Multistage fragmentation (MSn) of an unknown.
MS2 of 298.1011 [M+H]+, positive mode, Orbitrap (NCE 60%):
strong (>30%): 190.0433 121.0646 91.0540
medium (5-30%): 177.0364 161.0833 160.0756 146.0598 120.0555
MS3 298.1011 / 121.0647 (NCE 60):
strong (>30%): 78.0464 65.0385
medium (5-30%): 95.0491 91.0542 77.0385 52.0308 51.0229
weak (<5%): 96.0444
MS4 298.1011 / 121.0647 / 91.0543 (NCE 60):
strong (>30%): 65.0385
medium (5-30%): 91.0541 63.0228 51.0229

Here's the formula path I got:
C16H16N3OS+, minus C8H7N3S gives C8H9O+, minus CH2O gives C7H7+
Formula: C16H15N3OS
Name: 4-(3-methoxybenzyl)-N-(pyridin-2-yl)thiazol-2-amine
Smiles: COc1cccc(Cc2csc(Nc3ccccn3)n2)c1
